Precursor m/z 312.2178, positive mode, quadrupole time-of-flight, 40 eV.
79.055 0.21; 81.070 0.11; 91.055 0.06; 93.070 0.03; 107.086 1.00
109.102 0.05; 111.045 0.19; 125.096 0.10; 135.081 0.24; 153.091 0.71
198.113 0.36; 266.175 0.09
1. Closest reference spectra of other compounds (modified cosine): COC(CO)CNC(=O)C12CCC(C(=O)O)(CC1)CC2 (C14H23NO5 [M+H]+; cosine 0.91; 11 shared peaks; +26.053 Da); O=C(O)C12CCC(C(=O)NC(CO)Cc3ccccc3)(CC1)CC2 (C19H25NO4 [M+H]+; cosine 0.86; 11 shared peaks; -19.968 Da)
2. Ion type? [M+H]+
3. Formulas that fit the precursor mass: C18H25N5 (-1.5 ppm), C17H29NO4 (+2.8 ppm), C10H26FN7O3 (+7.7 ppm); 12 CHNOPSFCl formulas within 10 ppm
4. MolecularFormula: C17H29NO4
5. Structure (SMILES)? CCCC(CNC(=O)C12CCC(C(=O)O)(CC1)CC2)OCC
6. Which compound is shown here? 4-[(2-ethoxypentyl)carbamoyl]bicyclo[2.2.2]octane-1-carboxylic acid
